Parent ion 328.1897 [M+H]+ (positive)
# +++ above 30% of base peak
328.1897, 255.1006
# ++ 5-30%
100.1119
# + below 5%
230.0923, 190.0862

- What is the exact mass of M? 327.1826
- Which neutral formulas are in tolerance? C15H26ClN5O (-0.5 ppm), C15H25F4NO2 (+0.9 ppm), C13H22FN7O2 (+1.6 ppm), C10H23F2N7O3 (-1.9 ppm), C11H27FN5O3P (-3.5 ppm); 14 CHNOPSFCl formulas within 5 ppm
- What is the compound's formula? C15H26ClN5O
- Formula, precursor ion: C15H27ClN5O+
- What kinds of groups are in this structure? tertiary amine; piperazine; aryl chloride
- Give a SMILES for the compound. CCN(CC)CCn1ncc(N2CCN(C)CC2)c(Cl)c1=O
- Instrument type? Orbitrap ID-X
- Collision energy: NCE 20
